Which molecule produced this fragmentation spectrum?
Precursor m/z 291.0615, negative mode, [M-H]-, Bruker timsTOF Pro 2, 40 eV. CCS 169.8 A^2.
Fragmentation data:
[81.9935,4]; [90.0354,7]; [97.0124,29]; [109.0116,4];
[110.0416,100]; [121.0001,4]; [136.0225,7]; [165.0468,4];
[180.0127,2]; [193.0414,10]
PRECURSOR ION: C14H12FN2O2S-
FORMULA: C14H13FN2O2S
RDBE: 9
SMILES: Cc1ccc(C(=O)NCC(=O)Nc2cccc(F)c2)s1
